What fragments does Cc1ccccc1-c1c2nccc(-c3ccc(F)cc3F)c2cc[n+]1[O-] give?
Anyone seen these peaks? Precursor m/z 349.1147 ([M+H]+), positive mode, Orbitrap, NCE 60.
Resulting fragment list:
abundant (above 30% of base peak): 331.104. less abundant (5-30%): 317.088. low abundance (below 5%): 332.111; 330.097; 91.054.
